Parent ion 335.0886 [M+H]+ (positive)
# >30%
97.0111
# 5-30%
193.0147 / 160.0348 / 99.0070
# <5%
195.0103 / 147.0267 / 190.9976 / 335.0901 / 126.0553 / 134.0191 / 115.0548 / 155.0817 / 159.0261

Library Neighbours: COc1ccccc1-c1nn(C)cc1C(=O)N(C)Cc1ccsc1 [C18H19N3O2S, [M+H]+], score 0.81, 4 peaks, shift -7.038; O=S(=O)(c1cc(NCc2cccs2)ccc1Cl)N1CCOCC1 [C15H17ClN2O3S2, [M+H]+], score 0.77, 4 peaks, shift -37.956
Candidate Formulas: C24H14S (-0.9 ppm), C16H18N2O2S2 (+1.1 ppm), C13H16F2N2O4S (+4.3 ppm), C8H19FN4O5S2 (+9.7 ppm); 97 CHNOPSFCl formulas within 10 ppm
Formula: C16H18N2O2S2
Fragments: 97.0111 C5H5S+
Groups: amide; thiophene
Smiles: O=C(NCc1ccsc1)C1(C(=O)NCc2ccsc2)CCC1
Name: N'1,N1-bis[(thiophen-3-yl)methyl]cyclobutane-1,1-dicarboxamide
Instrument: Bruker timsTOF Pro 2
Collision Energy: 20/40/60 eV combined
Ccs: 182.7
